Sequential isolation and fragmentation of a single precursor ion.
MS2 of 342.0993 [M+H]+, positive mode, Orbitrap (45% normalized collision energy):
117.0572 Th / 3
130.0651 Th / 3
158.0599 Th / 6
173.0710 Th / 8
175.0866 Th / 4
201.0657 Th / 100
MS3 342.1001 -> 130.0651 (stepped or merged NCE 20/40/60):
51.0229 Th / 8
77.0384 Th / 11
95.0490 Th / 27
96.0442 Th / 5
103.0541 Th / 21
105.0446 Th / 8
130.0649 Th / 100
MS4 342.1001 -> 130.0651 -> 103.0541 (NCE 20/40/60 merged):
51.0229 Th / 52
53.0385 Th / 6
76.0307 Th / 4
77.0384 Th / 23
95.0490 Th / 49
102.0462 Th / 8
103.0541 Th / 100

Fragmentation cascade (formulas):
C18H17ClN3O2+ -(C9H9ClN2O2)-> C9H8N+ -(CHN)-> C8H7+
{"formula": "C18H16ClN3O2", "smiles": "O=C(NCc1ccc(Cl)cc1)NCc1ccc(-c2ccoc2)nc1"}
